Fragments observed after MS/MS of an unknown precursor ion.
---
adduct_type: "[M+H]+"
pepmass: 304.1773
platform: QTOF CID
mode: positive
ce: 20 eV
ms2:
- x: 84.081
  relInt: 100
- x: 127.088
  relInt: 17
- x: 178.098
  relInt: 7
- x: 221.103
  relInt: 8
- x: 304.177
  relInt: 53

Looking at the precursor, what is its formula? C15H22N5O2+
Which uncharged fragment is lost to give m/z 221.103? C5H9N
Which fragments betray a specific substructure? 84.081 = tetrahydropyridinium (piperidine type)
Proposed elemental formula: C15H21N5O2
Substructure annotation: amide, secondary amine, piperidine, pyrazole
2D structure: Cc1cc(CN(C)C(=O)c2ccn(C3CCCNC3)n2)no1
